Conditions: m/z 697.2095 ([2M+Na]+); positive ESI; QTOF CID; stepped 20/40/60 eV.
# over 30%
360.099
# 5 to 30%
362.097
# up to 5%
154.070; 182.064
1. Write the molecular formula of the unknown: C15H19N3O4S
2. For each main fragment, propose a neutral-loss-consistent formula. 360.099 C15H19N3NaO4S+
3. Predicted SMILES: COC(=O)CCc1nc(Cn2c3c(sc2=O)CCCCC3)no1
